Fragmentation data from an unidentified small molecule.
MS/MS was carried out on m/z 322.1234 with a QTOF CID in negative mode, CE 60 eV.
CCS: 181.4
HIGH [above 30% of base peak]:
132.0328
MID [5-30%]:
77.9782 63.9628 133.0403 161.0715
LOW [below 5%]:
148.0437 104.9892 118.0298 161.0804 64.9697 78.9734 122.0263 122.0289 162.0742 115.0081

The [M-H]- assignment implies a neutral mass of 322.1234 + 1.0073 = 323.1307 Da.
42 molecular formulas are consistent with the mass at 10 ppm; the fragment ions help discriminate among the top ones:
C13H15F2N7O +0.2 ppm, 73%
C15H21N3O3S +1.0 ppm, 89%
C10H16F3N7O2 -3.3 ppm, 74%
C9H22N7O2PS +4.2 ppm, 89%
C11H20F2N5O2P -4.9 ppm, 75%
Fragment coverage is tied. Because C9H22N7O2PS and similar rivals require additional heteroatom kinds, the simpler C15H21N3O3S is chosen (+1.0 ppm; RDBE 7).
Fragment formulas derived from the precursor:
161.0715 C9H9N2O-, loss of C6H11NO2S
148.0437 C5H10NO2S-, loss of C10H10N2O
133.0403 C7H5N2O-, loss of C8H15NO2S
132.0328 C7H4N2O-, loss of C8H16NO2S
104.9892 C2H3NO2S-, loss of C13H17N2O
77.9782 CH2O2S-, loss of C14H18N3O
63.9628 O2S-, loss of C15H20N3O
With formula C15H21N3O3S, the structure that explains the spectrum is CCCS(=O)(=O)NC1CCN(c2nc3ccccc3o2)CC1.
